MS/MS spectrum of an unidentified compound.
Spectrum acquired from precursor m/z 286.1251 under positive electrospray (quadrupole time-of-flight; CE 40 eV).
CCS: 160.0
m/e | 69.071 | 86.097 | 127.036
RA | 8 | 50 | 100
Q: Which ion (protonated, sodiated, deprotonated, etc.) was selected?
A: [M+H]+
Q: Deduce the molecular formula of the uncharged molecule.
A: C14H17F2NO3
Q: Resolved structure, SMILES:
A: CCC(C)C(NC(=O)Cc1ccc(F)cc1F)C(=O)O
